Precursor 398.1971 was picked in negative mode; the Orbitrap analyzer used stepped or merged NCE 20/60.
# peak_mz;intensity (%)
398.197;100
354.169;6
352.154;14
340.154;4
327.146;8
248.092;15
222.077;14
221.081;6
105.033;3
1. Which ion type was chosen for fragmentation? [M-H]-
2. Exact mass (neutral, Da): 399.2059
3. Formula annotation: C24H25N5O
4. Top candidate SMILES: Cc1cc(C)cc(Nc2c(-c3ccc(N4CCOCC4)cc3)nc3cnccn23)c1
5. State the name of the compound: N-(3,5-DIMETHYLPHENYL)-2-[4-(MORPHOLIN-4-YL)PHENYL]IMIDAZO[1,2-A]PYRAZIN-3-AMINE
